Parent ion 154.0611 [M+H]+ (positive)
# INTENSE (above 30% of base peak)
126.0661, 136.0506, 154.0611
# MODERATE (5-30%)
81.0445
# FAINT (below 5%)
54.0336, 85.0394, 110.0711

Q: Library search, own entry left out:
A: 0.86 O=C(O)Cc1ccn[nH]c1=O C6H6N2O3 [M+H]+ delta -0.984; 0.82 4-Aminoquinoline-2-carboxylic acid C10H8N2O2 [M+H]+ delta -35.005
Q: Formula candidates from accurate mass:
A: C6H7N3O2 (0.0 ppm)
Q: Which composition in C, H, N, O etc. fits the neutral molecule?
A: C6H7N3O2
Q: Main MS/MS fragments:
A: 136.0506 C6H6N3O+, 126.0661 C5H8N3O+, 110.0711 C5H8N3+, 81.0445 C4H5N2+
Q: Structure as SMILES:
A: CNc1cnc(C(=O)O)cn1
Q: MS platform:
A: Orbitrap ID-X
Q: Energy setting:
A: NCE 20%
